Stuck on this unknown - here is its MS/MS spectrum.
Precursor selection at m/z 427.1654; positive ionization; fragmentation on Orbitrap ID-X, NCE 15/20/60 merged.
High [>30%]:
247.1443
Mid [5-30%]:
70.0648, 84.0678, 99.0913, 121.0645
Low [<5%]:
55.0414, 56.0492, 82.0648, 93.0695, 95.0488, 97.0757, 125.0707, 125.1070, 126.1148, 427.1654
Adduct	[M+H]+
Neutral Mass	426.1571
Precursor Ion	C21H24ClN6O2+
Fragments	247.1443 C14H19N2O2+, 121.0645 C8H9O+, 99.0913 C5H11N2+, 84.0678 C4H8N2+, 70.0648 C4H8N+
Formula	C21H23ClN6O2
Rdbe	13
Groups	amide, tertiary amine, benzene ring, piperazine, aryl chloride
Smiles	CC(Oc1ccccc1)C(=O)N1CCN(Cc2nnnn2-c2ccc(Cl)cc2)CC1
